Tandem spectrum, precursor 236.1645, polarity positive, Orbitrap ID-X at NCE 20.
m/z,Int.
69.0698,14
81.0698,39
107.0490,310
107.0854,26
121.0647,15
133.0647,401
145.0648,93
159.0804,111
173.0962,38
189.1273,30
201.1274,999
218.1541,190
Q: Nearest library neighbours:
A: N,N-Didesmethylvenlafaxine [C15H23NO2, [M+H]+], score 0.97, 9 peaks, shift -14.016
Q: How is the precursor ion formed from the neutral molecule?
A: [M+H]+
Q: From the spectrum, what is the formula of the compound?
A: C14H21NO2
Q: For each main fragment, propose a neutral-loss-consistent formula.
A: 201.1274 C14H17O+, 133.0647 C9H9O+, 107.0490 C7H7O+
Q: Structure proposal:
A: C1CCCCC1(O)C(CN)c1ccc(O)cc1
